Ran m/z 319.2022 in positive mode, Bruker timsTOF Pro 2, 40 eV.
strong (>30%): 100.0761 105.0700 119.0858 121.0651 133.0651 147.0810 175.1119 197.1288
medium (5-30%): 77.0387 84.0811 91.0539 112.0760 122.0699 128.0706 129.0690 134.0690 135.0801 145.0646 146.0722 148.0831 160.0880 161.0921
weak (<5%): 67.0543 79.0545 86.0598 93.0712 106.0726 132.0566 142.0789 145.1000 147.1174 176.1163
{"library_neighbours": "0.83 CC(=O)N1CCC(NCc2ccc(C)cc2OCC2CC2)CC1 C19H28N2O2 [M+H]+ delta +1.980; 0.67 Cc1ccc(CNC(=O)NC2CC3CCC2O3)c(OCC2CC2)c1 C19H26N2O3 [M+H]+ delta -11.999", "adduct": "[M+H]+", "formula": "C18H26N2O3", "fragments": "175.1119 C12H15O+, 147.0810 C10H11O+, 133.0651 C9H9O+, 121.0651 C8H9O+, 119.0858 C9H11+, 112.0760 C6H10NO+, 105.0700 C8H9+, 100.0761 C5H10NO+", "diagnostic_ions": "91.0539 = benzyl/tropylium", "groups": "amide; benzene ring", "smiles": "CC(=O)NC(C)(C)C(=O)NCc1ccc(C)cc1OCC1CC1"}
